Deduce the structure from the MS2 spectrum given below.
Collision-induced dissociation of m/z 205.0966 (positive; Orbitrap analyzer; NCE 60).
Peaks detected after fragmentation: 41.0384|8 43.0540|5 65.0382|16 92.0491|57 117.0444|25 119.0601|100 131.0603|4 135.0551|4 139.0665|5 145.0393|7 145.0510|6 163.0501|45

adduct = [M+H]+
formula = C11H12N2O2
smiles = CC(C)n1cnc2cc(C(=O)O)ccc21
